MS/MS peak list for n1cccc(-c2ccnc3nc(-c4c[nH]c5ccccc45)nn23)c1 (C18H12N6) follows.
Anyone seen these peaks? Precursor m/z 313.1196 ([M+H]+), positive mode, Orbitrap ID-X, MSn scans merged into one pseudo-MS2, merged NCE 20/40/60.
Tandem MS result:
strong (>30%): 89.0385 90.0463 117.0571 131.0602 313.1197
medium (5-30%): 63.0229 77.0385 104.0493 116.0493 156.0555 157.0634 286.1091
